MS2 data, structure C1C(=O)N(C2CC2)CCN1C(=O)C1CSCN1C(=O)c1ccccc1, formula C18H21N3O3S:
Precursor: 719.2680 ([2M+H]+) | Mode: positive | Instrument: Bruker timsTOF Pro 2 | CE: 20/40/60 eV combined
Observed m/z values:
105.0341:35 192.0487:33 220.0435:100 360.1378:47
Collision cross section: 250.0
